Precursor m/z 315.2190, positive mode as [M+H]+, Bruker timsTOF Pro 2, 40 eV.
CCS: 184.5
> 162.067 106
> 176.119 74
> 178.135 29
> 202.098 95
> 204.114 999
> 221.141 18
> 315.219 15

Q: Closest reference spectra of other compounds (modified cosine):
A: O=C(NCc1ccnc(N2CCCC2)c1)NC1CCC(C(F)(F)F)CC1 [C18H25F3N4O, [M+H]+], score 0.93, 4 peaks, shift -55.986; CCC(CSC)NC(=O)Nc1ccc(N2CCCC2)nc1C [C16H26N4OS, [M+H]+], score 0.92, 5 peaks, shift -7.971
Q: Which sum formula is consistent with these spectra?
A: C18H26N4O
Q: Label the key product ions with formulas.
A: 204.114 C11H14N3O+, 202.098 C11H12N3O+, 176.119 C10H14N3+, 162.067 C8H8N3O+
Q: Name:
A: 3-(dicyclopropylmethyl)-1-{[2-(pyrrolidin-1-yl)pyridin-4-yl]methyl}urea
Q: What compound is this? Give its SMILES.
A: O=C(NCc1ccnc(N2CCCC2)c1)NC(C1CC1)C1CC1
